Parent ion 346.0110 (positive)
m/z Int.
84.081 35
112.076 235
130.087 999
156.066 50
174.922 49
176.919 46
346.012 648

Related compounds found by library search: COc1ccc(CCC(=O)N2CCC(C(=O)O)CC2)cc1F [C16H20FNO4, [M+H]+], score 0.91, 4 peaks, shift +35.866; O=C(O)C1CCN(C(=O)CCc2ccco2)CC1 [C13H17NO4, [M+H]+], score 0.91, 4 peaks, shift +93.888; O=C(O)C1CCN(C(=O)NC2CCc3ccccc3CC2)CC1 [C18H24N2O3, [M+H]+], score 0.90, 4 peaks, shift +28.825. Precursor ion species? [M+H]+. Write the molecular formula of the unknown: C13H16BrNO3S. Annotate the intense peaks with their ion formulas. 156.066 C7H10NO3+, 130.087 C6H12NO2+, 112.076 C6H10NO+. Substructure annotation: carboxylic acid, amide, piperidine, thiophene, aryl bromide. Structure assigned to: 1-[3-(4-bromothiophen-2-yl)propanoyl]piperidine-4-carboxylic acid. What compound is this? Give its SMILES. O=C(O)C1CCN(C(=O)CCc2cc(Br)cs2)CC1. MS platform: Bruker timsTOF Pro 2. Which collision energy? 20 eV. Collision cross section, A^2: 170.3.
